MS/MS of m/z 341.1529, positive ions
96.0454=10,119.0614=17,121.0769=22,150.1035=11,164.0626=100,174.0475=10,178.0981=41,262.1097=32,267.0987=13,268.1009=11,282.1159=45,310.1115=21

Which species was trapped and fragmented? [M+H]+
Formulas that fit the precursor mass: C17H17FN6O (+2.5 ppm), C9H18F6N6O (+2.9 ppm), C17H20N6S (-4.1 ppm), C18H25ClO4 (+4.4 ppm), C12H20N8O2S (+7.7 ppm); 58 CHNOPSFCl formulas within 10 ppm
Give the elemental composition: C17H17FN6O
The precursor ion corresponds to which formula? C17H18FN6O+
Peak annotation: 310.1115 C16H13FN5O+; 282.1159 C15H13FN5+; 268.1009 C14H11FN5+; 178.0981 C9H12N3O+; 164.0626 C8H7FN3+
Identify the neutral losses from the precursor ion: CH5N (methylamine) to 310.1115
Can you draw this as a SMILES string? CN1C(=O)CC(Nc2ncnc3cccc(F)c23)C1c1ccnn1C
Instrument: Bruker timsTOF Pro 2
CE: 40 eV
CCS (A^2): 179.3
